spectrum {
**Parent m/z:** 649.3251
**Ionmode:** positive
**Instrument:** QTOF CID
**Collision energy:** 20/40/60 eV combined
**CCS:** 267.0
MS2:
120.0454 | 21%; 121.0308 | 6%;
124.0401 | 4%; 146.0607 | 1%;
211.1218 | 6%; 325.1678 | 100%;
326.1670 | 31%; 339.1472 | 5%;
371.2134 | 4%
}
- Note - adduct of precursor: [2M+H]+
- Provide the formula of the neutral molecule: C18H20N4O2
- Structural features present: amide; lactam; pyridine
- Structure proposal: Cc1ncccc1C(=O)NCC1CC(=O)N(C)C1c1cccnc1
